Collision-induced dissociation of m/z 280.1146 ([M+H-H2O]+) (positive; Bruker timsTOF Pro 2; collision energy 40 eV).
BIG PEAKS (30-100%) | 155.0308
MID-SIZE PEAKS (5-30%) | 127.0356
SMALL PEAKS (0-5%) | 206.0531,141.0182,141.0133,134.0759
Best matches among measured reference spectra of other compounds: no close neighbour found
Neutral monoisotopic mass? 297.1176
Proposed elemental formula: C15H17F2NO3
What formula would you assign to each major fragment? 155.0308 C8H5F2O+; 127.0356 C7H5F2+
Which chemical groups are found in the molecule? carboxylic acid, amide, benzene ring, piperidine
Structure, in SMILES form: O=C(O)CC1CCCCN1C(=O)c1ccc(C(F)F)cc1
